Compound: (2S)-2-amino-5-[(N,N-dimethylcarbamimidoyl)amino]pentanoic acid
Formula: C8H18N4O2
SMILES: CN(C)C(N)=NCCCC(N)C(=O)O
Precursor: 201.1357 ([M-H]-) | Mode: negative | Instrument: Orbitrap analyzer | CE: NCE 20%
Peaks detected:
(41.0141, 17) [CHN2-] (112.0876, 3) [C5H10N3-] (114.0556, 30) [C5H8NO2-] (139.1124, 2) (156.0773, 100) [C6H10N3O2-]
(201.1350, 42) [C8H17N4O2-]
